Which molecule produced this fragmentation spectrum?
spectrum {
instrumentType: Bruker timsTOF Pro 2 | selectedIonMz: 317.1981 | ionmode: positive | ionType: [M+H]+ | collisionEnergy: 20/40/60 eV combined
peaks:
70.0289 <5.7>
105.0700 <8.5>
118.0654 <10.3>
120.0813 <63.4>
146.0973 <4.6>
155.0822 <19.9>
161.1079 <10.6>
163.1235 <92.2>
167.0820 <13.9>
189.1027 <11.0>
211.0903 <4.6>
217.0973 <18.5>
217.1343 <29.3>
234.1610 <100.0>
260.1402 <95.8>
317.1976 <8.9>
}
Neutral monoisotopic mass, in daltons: 316.1899. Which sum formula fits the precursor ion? C17H25N4O2+. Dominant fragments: 260.1402 C14H18N3O2+; 234.1610 C13H20N3O+; 217.1343 C13H17N2O+; 163.1235 C10H15N2+; 120.0813 C8H10N+. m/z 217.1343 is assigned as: C13H17N2O+. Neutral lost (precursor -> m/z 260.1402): C3H7N. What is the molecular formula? C17H24N4O2. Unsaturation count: 8. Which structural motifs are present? amide, aniline nitrogen, urea, benzene ring, piperazine. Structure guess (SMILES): O=C(NCCC(=O)N1CCN(c2ccccc2)CC1)NC1CC1.
